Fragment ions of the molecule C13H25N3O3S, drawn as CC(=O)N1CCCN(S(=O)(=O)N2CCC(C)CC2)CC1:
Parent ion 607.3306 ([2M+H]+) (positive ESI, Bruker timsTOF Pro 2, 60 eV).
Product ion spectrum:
(98.0972,48)  (100.1124,713)  (141.1030,35)  (142.1229,56)  (163.0542,999)
